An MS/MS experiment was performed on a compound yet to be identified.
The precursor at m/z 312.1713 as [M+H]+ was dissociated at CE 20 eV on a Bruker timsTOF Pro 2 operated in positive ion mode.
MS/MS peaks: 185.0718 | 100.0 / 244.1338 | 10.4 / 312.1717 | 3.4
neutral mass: 311.1634
precursor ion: C18H22N3O2+
fragments: 244.1338 C15H18NO2+; 185.0718 C11H9N2O+
formula: C18H21N3O2
rdbe: 10
groups: amide, alcohol, benzene ring, pyrrolidine, pyrazole
smiles: O=C(c1ccccc1Cn1cccn1)N1C2CCC1C(CO)C2
